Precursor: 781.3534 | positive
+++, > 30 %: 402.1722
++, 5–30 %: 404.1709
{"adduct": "[2M+Na]+", "formula": "C20H29NO4S", "instrument": "Bruker timsTOF Pro 2", "collision_energy": "60 eV", "ccs": "279.2"}
